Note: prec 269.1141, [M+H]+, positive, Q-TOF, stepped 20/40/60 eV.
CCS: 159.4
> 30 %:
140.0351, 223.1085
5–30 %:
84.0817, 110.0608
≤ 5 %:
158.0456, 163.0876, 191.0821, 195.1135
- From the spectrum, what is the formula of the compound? C12H16N2O5
- Structure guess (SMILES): COCc1cc(C(=O)N2CCCCC2C(=O)O)no1
